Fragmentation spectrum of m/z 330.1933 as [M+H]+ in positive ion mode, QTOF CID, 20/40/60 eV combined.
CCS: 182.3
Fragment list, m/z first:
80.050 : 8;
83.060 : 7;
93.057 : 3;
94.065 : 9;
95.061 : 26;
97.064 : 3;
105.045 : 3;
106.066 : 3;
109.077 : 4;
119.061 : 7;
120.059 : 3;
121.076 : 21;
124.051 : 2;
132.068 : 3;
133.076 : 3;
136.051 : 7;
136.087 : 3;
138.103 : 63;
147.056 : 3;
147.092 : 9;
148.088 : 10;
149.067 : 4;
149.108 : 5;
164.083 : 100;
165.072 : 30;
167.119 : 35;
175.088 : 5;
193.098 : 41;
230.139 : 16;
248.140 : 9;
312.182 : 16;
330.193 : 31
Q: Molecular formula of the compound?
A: C17H23N5O2
Q: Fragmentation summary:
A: 193.098 C10H13N2O2+, 164.083 C8H10N3O+, 138.103 C7H12N3+
Q: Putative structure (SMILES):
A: Cn1cc(C2OCCCC2C(=O)Nc2cc(C3CC3)n(C)n2)cn1
